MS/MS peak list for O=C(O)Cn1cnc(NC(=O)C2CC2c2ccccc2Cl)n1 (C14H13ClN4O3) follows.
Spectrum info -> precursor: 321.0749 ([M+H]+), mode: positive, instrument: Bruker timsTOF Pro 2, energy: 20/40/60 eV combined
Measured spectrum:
+++ (> 30 %): 97.051 115.055 143.057 144.057 321.075 | ++ (5–30 %): 70.040 85.051 116.062 151.029 179.027 202.030 303.064
CCS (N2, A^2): 176.5
